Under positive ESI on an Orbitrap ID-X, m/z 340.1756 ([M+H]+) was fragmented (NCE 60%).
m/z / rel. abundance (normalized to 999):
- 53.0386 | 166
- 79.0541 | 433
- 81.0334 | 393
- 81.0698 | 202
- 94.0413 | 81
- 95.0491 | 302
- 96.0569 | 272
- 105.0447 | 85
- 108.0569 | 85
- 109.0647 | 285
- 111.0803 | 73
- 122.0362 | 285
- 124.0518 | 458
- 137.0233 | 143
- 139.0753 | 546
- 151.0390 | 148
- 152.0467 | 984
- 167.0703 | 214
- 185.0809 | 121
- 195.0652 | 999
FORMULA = C17H25NO6
SMILES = COC(=O)C(CC(C)C)NC(=O)c1cc(OC)c(OC)c(OC)c1
